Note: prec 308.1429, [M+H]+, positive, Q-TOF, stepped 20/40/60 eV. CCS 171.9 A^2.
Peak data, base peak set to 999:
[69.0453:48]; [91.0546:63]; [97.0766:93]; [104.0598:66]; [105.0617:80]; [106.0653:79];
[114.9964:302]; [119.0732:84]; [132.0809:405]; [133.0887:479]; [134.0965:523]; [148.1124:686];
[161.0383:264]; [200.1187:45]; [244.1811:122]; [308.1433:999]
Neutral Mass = 307.1354
Precursor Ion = C15H22N3O2S+
Fragments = 148.1124 C10H14N+; 134.0965 C9H12N+; 133.0887 C9H11N+; 132.0809 C9H10N+; 114.9964 C3H3N2OS+; 106.0653 C7H8N+; 97.0766 C5H9N2+; 91.0546 C7H7+
Diagnostic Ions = 91.0546 = benzyl/tropylium
Formula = C15H21N3O2S
Rdbe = 7
Groups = aniline nitrogen, sulfonamide, benzene ring, pyrazole
Smiles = CCn1nccc1S(=O)(=O)N(C)c1ccc(C(C)C)cc1
Name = 1-ethyl-N-methyl-N-[4-(propan-2-yl)phenyl]-1H-pyrazole-5-sulfonamide
